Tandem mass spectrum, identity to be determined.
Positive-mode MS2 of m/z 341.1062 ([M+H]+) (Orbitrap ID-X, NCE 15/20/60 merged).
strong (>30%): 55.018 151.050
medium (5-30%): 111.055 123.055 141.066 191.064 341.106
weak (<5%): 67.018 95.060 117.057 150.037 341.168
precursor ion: C17H17N4O2S+
fragments: 191.064 C10H11N2S+, 151.050 C7H7N2O2+, 123.055 C6H7N2O+, 111.055 C5H7N2O+, 95.060 C5H7N2+
formula: C17H16N4O2S
rdbe: 12
smiles: Cc1cc(=O)n(CC(=O)Nc2ccccc2-c2csc(C)n2)cn1
